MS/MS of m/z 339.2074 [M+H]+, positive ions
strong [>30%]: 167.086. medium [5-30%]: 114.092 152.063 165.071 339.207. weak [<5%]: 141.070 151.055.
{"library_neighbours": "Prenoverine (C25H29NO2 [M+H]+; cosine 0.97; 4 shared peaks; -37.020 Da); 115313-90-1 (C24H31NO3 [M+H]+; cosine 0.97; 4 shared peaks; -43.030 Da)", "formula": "C21H26N2O2", "fragments": "167.086 C13H11+, 165.071 C13H9+, 114.092 C6H12NO+", "smiles": "CN(C(=O)CN1CCCC(O)C1)C(c1ccccc1)c1ccccc1", "instrument": "Bruker timsTOF Pro 2", "collision_energy": "stepped 20/40/60 eV", "ccs": "186.6"}
